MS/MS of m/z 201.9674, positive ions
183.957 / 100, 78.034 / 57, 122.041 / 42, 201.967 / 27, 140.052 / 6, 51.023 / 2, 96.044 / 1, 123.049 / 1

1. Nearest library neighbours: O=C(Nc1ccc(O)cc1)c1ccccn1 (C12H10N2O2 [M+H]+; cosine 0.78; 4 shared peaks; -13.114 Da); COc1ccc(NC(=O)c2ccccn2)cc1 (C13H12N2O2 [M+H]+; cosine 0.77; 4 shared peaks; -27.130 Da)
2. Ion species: [M+H]+
3. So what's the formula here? C5H5BBrNO2
4. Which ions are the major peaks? 183.957 C5H4BBrNO+; 122.041 C5H5BNO2+; 78.034 C5H4N+
5. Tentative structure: Brc1ccc(B(O)O)cn1
6. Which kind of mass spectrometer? Orbitrap ID-X
7. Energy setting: 45% (normalized)
